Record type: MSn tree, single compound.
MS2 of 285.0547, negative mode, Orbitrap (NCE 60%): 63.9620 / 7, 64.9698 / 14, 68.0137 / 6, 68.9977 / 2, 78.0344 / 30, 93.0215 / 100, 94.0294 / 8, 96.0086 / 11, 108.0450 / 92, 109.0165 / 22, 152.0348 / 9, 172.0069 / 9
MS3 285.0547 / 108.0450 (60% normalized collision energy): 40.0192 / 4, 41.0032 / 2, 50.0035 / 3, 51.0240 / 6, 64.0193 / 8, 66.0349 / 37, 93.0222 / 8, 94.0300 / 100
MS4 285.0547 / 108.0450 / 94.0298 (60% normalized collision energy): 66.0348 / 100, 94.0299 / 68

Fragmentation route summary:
C11H13N2O5S-, minus C5H7NO4S gives C6H6NO-, minus CH2 gives C5H4NO-
The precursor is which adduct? [M-H]-. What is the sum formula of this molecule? C11H14N2O5S. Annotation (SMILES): C=CCN(CC(=O)O)S(=O)(=O)c1cncc(OC)c1.
